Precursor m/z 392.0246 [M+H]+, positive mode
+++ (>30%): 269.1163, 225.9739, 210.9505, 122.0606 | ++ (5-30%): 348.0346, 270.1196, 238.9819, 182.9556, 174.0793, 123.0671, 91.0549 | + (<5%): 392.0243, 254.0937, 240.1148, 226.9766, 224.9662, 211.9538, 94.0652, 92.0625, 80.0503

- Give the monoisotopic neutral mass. 391.0168
- Formula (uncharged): C16H14BrN3O4
- What's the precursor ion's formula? C16H15BrN3O4+
- Annotate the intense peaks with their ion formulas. 269.1163 C15H15N3O2+; 238.9819 C9H8BrN2O+; 210.9505 C7H4BrN2O+; 122.0606 C7H8NO+; 91.0549 C7H7+
- Suggested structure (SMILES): COc1ccc(-c2noc(=O)n2Cc2cc(C3CC3)no2)cc1Br
- Instrument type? Bruker timsTOF Pro 2
- CE: stepped 20/40/60 eV
- CCS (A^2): 189.3
